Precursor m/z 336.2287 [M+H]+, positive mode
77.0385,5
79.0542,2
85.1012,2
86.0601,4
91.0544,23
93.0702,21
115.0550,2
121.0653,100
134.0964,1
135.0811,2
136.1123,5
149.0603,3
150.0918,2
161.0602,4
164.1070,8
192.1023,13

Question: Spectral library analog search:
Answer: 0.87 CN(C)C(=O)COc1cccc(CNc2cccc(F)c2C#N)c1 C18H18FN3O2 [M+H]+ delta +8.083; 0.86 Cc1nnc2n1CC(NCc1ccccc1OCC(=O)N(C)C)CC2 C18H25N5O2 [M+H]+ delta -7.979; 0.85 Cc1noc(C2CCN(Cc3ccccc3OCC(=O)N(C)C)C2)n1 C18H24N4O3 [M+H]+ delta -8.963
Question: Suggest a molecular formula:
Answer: C18H29N3O3
Question: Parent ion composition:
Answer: C18H30N3O3+
Question: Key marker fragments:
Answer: 91.0544 = benzyl/tropylium; 77.0385 = phenyl
Question: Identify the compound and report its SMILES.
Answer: CCC(NC(=O)NCc1cccc(OCC(=O)N(C)C)c1)C(C)C
Question: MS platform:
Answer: Bruker timsTOF Pro 2
Question: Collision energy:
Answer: 40 eV
Question: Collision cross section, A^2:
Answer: 176.8
